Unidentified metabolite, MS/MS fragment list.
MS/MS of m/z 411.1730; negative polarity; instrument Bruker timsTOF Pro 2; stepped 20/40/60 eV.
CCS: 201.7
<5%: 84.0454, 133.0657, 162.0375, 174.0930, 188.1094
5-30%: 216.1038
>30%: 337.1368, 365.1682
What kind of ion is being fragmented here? [M+HCOO]-
Enter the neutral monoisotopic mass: 366.1744
Assigned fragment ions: 365.1682 C22H22FN2O2-, 337.1368 C20H18FN2O2-, 174.0930 C11H12NO-, 84.0454 C4H6NO-
Losses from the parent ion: CH2O2 (formic acid from the adduct) to 365.1682
Deduce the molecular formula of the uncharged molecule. C22H23FN2O2
Give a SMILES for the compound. O=C(NC1(c2ccc(F)cc2)CCC1)c1cccc(CN2CCCC2=O)c1
